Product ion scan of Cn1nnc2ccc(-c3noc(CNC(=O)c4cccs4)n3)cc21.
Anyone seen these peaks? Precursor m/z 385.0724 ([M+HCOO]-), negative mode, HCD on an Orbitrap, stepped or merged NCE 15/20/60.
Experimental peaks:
# Small (up to 5%)
82.9959 [C4H3S-],153.9959
# Medium (5 to 30%)
44.9979,97.0040,126.0013 [C5H4NOS-],138.0013 [C6H4NOS-]
# Large (over 30%)
41.9982 [CNO-],181.0068,339.0660 [C15H11N6O2S-]
